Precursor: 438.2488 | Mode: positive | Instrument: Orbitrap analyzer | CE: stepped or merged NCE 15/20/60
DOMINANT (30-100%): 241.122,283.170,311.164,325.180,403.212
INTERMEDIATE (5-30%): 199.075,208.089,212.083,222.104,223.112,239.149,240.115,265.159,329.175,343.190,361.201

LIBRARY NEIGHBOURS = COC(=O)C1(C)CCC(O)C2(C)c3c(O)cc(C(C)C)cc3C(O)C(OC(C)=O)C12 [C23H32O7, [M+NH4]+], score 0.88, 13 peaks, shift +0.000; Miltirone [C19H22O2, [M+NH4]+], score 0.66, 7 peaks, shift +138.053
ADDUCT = [M+NH4]+
FORMULA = C23H32O7
PRECURSOR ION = C23H36NO7+
FRAGMENTS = 325.180 C21H25O3+; 283.170 C19H23O2+; 241.122 C16H17O2+
CLASS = Diterpenoids
GROUPS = ester, phenol, alcohol, methoxy, benzene ring
SMILES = COC(=O)C1(C)CCC(O)C2(C)c3cc(O)c(C(C)C)cc3C(O)C(OC(C)=O)C12
